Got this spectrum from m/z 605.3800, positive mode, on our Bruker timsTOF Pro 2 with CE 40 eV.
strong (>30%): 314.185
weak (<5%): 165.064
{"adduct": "[2M+Na]+", "formula": "C16H25N3O2", "fragments": "314.185 C16H25N3NaO2+", "smiles": "CC(CCc1ccccc1)NC(=O)NCC(C)(C)C(N)=O"}
